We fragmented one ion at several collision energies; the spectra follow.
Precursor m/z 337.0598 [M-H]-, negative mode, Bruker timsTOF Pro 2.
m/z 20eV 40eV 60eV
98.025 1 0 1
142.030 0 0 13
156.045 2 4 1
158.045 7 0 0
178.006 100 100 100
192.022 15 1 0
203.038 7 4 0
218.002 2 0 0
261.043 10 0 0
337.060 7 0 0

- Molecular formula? C15H15ClN2O5
- Top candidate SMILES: COCC(NC(=O)COc1ccc(Cl)c2cccnc12)C(=O)O
